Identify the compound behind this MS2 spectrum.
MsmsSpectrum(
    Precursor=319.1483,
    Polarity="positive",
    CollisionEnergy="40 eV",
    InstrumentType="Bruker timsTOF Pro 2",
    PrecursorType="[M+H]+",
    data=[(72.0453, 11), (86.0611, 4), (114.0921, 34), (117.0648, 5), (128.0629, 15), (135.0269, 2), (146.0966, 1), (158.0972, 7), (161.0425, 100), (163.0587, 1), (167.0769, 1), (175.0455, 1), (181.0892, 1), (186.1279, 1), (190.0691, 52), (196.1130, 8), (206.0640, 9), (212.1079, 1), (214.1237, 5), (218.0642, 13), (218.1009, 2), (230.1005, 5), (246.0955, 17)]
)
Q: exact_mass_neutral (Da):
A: 318.1402
Q: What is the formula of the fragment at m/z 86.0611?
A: C4H8NO+
Q: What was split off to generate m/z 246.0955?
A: C3H7NO
Q: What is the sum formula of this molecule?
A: C17H22N2O2S
Q: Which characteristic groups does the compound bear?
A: amide, benzene ring, thiazole
Q: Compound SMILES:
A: n1(CCCC(=O)N(C)C)c(-c2ccccc2)c(CC)sc1=O
Q: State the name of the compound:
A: 4-(5-ethyl-2-oxo-4-phenyl-2,3-dihydro-1,3-thiazol-3-yl)-N,N-dimethylbutanamide
